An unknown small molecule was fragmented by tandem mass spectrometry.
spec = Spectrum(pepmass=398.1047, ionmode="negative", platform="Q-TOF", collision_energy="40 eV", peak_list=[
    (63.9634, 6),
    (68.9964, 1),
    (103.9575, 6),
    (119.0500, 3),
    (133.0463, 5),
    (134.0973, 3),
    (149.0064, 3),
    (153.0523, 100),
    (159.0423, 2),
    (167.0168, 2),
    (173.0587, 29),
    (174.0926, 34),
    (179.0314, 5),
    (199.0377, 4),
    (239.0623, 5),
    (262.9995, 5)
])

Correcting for [M-H]-, the parent compound comes out at 398.1047 + 1.0073 = 399.1120 Da.
formula_candidates=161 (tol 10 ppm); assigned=C19H20F3NO3S; error=+0.9 ppm; rdbe=9
Fragment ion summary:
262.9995 C10H6F3O3S-, loss of C9H13N
239.0623 C11H13NO3S-, loss of C8H6F3
174.0926 C11H12NO-, loss of C8H7F3O2S
149.0064 C8H5OS-, loss of C11H14F3NO2
119.0500 C8H7O-, loss of C11H12F3NO2S
103.9575 C2O3S-, loss of C17H19F3N
63.9634 O2S-, loss of C19H19F3NO
Confirmed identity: N-[3-(propan-2-yl)phenyl]-2-{[2-(trifluoromethyl)phenyl]methanesulfonyl}acetamide, C19H20F3NO3S, CC(C)c1cccc(NC(=O)CS(=O)(=O)Cc2ccccc2C(F)(F)F)c1
